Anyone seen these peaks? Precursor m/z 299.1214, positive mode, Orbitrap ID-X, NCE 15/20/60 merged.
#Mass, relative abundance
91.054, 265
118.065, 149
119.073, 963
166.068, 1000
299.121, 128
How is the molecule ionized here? [M+H-H2O]+. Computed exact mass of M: 316.1245. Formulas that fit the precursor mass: C17H20N2O2S (+0.4 ppm), C13H23ClF2O4 (-1.9 ppm), C8H21ClN6O5 (-4.8 ppm); 26 CHNOPSFCl formulas within 5 ppm. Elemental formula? C17H20N2O2S. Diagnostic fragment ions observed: 91.054 = benzyl/tropylium. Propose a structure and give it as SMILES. CSc1ccc(C(O)CNC(=O)NCc2ccccc2)cc1.
